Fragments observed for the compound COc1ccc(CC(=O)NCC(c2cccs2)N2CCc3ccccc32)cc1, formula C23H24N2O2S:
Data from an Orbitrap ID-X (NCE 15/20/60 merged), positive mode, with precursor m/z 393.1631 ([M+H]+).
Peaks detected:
- +++ (> 30 %): 121.0646 [C8H9O+], 126.0369 [C6H8NS+], 274.0896 [C15H16NO2S+]
- ++ (5–30 %): 99.0260 [C5H7S+]
- + (≤ 5 %): 93.0570 [C6H7N+], 97.0104 [C5H5S+]
